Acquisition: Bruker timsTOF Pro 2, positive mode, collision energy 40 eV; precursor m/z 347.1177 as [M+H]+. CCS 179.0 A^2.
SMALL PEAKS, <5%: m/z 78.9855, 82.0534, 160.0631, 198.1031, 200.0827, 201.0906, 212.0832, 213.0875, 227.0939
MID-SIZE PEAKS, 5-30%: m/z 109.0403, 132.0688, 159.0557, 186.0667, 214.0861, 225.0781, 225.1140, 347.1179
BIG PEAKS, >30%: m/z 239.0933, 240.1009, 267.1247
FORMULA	C16H18N4O3S
GROUPS	benzene ring, pyrimidine
SMILES	Cc1ccc2c(c1)c1nc(C3CC3)nn1c(=O)n2CCS(C)(=O)=O
